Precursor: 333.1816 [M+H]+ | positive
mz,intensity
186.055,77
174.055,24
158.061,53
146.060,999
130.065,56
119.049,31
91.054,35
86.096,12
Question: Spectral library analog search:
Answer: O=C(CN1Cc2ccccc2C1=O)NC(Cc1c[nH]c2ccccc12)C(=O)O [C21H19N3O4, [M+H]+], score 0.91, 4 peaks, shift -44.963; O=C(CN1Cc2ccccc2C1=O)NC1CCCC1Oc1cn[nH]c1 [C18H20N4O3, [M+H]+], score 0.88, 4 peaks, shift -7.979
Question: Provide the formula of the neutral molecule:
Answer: C18H24N2O4
Question: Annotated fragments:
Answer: 158.061 C10H8NO+, 146.060 C9H8NO+, 130.065 C9H8N+, 119.049 C8H7O+, 91.054 C7H7+
Question: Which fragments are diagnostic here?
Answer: 91.054 = benzyl/tropylium
Question: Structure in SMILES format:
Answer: O=C1c2ccccc2CN1CC(=O)NC(C)(C(=O)OCC)C(C)C
Question: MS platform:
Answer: Bruker timsTOF Pro 2
Question: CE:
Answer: 40 eV
Question: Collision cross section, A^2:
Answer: 182.4
